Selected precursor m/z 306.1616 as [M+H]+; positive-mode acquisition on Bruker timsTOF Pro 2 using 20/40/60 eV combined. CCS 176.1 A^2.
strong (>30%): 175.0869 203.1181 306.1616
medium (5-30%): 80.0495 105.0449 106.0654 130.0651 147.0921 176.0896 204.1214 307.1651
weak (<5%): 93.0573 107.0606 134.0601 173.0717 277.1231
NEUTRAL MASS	305.1540
FORMULA	C16H20FN3O2
RDBE	8
SMILES	C(=O)(C1CCC(=O)N(CC)C1c1ccncc1)N1CC(F)C1
NAME	(5S,6S)-1-ethyl-5-(3-fluoroazetidine-1-carbonyl)-6-(pyridin-4-yl)piperidin-2-one
